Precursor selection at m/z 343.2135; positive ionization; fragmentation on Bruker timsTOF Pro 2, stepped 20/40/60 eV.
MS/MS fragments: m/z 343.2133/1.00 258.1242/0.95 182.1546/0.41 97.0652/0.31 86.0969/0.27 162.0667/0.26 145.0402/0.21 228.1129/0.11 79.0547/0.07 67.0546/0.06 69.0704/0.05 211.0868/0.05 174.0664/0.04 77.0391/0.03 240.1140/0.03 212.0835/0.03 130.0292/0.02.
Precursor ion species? [M+H]+
Which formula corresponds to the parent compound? C19H26N4O2
Give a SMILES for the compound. O=c1[nH]c(NCC2(N3CCCCC3)CCOCC2)nc2ccccc12
Which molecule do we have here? 2-({[4-(piperidin-1-yl)oxan-4-yl]methyl}amino)-3,4-dihydroquinazolin-4-one
